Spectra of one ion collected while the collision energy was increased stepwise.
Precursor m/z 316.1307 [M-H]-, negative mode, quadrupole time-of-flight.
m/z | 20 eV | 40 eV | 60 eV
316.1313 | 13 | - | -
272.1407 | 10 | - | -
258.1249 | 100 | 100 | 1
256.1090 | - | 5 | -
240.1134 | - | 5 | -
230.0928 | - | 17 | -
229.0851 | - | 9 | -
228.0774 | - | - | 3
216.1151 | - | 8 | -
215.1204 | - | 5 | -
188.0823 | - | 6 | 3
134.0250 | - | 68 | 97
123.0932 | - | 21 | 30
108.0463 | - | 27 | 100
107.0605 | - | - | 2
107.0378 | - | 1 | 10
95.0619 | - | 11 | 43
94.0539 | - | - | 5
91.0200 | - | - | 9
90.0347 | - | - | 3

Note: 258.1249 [C14H16N3O2-] is the top peak at low CE, replaced by 108.0463 [C6H6NO-] once the energy is high.
{"fragments": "258.1249 C14H16N3O2-, 230.0928 C12H12N3O2-, 134.0250 C7H4NO2-, 123.0932 C7H11N2-, 108.0463 C6H6NO-, 95.0619 C5H7N2-", "formula": "C16H19N3O4", "smiles": "CCn1nc(C)c(C(=O)Nc2cccc(OCC(=O)O)c2)c1C"}
